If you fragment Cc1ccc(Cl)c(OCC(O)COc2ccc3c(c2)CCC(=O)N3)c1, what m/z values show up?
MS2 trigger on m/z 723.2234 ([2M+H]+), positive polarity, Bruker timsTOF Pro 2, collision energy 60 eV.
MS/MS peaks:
# 30-100%
362.1161 [C19H21ClNO4+]
# 5-30%
202.0859 [C12H12NO2+] 176.0705 [C10H10NO2+] 220.0976 [C12H14NO3+] 143.0275 [C7H8ClO+] 164.0716 [C9H10NO2+] 162.0554 [C9H8NO2+] 181.0430 [C10H10ClO+] 174.0927 [C11H12NO+]
# 0-5%
155.0264 [C8H8ClO+] 204.1021 [C12H14NO2+] 190.0894 160.0782 184.0763 [C12H10NO+]
